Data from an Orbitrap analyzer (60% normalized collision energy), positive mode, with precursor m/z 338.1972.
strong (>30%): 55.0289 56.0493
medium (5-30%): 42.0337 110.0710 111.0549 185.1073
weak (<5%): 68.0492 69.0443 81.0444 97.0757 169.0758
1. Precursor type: [M+H]+
2. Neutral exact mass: 337.1903
3. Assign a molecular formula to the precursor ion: C19H24N5O+
4. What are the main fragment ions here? 111.0549 C5H7N2O+; 110.0710 C5H8N3+; 56.0493 C3H6N+; 55.0289 C2H3N2+; 42.0337 C2H4N+
5. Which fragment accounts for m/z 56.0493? C3H6N+
6. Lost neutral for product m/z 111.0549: C14H17N3
7. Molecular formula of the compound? C19H23N5O
8. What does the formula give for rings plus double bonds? 11
9. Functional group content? tertiary amine; benzene ring; imidazole
10. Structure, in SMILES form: CC(C)c1noc(CN2CC(n3c(C4CC4)nc4ccccc43)C2)n1
